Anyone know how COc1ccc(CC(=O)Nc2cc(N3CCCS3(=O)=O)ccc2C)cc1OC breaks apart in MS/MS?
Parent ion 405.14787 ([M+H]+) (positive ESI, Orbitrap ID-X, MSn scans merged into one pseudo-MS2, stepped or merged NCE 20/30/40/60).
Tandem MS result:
- 151.07529 | 100.0 C9H11O2+
- 313.15481 | 53.8 C18H21N2O3+
- 405.14772 | 35.6 C20H25N2O5S+
- 107.04906 | 35.3 C7H7O+
- 135.09159 | 32.2 C8H11N2+
- 227.08502 | 21.2 C10H15N2O2S+
- 107.07285 | 12.8 C7H9N+
- 105.03339 | 11.5 C7H5O+
- 79.05414 | 10.0 C6H7+
- 161.10727 | 8.7 C10H13N2+
- 108.05687 | 6.7 C7H8O+
- 78.04631 | 6.7 C6H6+
- 135.04399 | 6.6 C8H7O2+
- 77.03850 | 6.3 C6H5+
- 341.18574 | 5.7 C20H25N2O3+
- 91.05414 | 5.7 C7H7+
- 89.03848 | 5.4 C7H5+
- 90.04632 | 5.2 C7H6+
- 146.08374 | 5.1 C9H10N2+
- 144.08066 | 4.9 C10H10N+
